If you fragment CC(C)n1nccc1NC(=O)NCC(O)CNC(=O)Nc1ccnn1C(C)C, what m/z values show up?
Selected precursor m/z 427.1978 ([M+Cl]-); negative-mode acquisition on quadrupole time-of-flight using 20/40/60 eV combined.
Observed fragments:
Peak m/z	INTENSITY [%]	Ion
82.042	13	C3H4N3-
115.052	47	C4H7N2O2-
124.088	8	C6H10N3-
124.091	2
222.137	9
240.147	100	C10H18N5O2-
266.126	8	C11H16N5O3-
276.120	2
276.126	2
391.222	45	C17H27N8O3-
427.198	34
